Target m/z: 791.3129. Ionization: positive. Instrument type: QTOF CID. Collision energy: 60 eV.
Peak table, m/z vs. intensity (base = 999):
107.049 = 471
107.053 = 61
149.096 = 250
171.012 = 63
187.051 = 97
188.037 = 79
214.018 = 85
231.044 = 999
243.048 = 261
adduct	[2M+H]+
neutral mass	395.1515
formula	C18H25N3O5S
diagnostic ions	107.049 = hydroxybenzyl
groups	amide; sulfone; urea; benzene ring
smiles	CC(C)Oc1ccc(CNC(=O)N2CC3(C2)C(C(N)=O)CCS3(=O)=O)cc1
